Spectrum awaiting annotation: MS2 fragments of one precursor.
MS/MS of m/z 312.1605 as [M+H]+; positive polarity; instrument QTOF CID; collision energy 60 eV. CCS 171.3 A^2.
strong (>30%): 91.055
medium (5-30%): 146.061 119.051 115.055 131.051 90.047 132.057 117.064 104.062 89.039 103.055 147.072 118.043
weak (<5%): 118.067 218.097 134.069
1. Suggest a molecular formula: C19H21NO3
2. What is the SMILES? COCc1ccccc1C(=O)N1CCc2cccc(OC)c2C1
3. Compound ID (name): 8-methoxy-2-[2-(methoxymethyl)benzoyl]-1,2,3,4-tetrahydroisoquinoline
